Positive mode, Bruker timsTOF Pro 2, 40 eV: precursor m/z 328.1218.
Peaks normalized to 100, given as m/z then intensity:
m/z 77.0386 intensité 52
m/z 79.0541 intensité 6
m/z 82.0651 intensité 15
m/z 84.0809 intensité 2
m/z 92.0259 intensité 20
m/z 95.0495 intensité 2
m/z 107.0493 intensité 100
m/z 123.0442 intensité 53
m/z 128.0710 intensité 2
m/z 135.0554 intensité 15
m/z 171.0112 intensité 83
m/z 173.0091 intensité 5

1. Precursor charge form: [M+H]+
2. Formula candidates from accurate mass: C14H19FN3O3P (-0.9 ppm), C15H21NO5S (+1.5 ppm), C16H14FN5O2 (+4.2 ppm), C13H18FN5O2S (-6.1 ppm); 48 CHNOPSFCl formulas within 10 ppm
3. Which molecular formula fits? C15H21NO5S
4. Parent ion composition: C15H22NO5S+
5. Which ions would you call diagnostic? 77.0386 = phenyl
6. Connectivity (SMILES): c1cc(OC)ccc1S(=O)(=O)N1CCC(C(=O)OCC)CC1
